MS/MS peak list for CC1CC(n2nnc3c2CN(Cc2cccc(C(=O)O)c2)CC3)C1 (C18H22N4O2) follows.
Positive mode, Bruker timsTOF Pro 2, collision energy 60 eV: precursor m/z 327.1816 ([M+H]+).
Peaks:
65.039:5, 77.039:16, 79.055:7, 89.039:4, 91.055:100, 96.056:48, 107.050:11, 115.055:6, 117.034:3, 119.049:51, 135.044:83, 170.084:3
CCS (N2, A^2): 180.7
